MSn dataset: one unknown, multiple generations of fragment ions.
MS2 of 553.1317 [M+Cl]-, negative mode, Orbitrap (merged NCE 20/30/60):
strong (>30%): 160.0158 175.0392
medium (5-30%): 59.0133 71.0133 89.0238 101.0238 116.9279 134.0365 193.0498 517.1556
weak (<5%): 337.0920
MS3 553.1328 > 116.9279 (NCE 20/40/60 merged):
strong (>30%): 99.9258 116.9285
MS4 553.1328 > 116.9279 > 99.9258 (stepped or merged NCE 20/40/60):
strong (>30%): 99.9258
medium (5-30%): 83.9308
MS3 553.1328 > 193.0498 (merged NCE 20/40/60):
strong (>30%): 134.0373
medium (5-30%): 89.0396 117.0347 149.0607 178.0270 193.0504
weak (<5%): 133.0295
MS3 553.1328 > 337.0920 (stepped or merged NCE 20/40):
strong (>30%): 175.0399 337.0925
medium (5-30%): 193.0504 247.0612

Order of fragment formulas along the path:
C22H30ClO14- -(C12H21ClO10)-> C10H9O4-
C22H30ClO14- -(C6H13ClO6)-> C16H17O8-
Best-fit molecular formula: C22H30O14. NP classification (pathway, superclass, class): Shikimates and Phenylpropanoids / Phenylpropanoids (C6-C3) / Cinnamic acids and derivatives. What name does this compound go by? Sibiricose A5. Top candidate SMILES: COc1cc(C=CC(=O)OC2C(O)C(CO)OC2(CO)OC2OC(CO)C(O)C(O)C2O)ccc1O.
